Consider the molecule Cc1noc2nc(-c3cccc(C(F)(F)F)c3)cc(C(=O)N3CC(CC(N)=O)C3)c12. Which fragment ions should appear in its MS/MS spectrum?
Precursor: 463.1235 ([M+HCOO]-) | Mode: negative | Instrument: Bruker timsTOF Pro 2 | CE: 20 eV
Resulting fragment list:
139.051; 9.4,
236.032; 2.9,
277.060; 2.4,
390.105; 2.9,
417.117; 100.0,
435.126; 2.0,
463.123; 19.8
Collision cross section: 204.5
